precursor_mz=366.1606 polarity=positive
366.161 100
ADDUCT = [M+H]+
NEUTRAL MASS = 365.1540
CANDIDATE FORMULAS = C21H20FN3O2 (-1.7 ppm), C15H28ClN3O3S (-1.8 ppm), C10H22F3N5O6 (+3.0 ppm), C15H25ClF5NO (-3.2 ppm), C18H21F2N3O3 (-4.9 ppm); 35 CHNOPSFCl formulas within 5 ppm
FORMULA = C21H20FN3O2
RDBE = 13
GROUPS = amide, benzene ring, imidazole, aryl fluoride
SMILES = Cc1nccn1CC1CN(C(=O)c2cccc(Oc3ccc(F)cc3)c2)C1
INSTRUMENT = Orbitrap ID-X
COLLISION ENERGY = 15% (normalized)
